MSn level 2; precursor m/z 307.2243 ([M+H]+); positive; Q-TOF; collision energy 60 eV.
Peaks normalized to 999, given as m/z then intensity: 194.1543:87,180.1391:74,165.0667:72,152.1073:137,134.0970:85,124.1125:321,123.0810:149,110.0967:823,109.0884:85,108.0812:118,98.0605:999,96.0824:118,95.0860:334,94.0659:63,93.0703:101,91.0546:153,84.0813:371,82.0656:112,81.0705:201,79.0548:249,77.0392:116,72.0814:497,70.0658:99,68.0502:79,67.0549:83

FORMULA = C15H26N6O
SMILES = Cn1nnnc1CN1CCCC(CC(=O)N2CCCC2)CC1
NAME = 2-{1-[(1-methyl-1H-1,2,3,4-tetrazol-5-yl)methyl]azepan-4-yl}-1-(pyrrolidin-1-yl)ethan-1-one
